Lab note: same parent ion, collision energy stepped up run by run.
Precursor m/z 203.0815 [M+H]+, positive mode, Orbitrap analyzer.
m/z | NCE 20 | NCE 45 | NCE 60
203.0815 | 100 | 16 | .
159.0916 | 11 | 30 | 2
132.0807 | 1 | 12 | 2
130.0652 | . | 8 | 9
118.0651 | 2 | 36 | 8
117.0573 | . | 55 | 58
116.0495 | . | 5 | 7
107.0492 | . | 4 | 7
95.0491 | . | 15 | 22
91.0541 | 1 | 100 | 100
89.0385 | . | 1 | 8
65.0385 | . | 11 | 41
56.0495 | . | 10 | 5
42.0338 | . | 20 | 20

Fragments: 159.0916 C10H11N2+, 95.0491 C6H7O+
Formula: C11H10N2O2
Smiles: Cc1ccn(-c2ccc(C(=O)O)cc2)n1
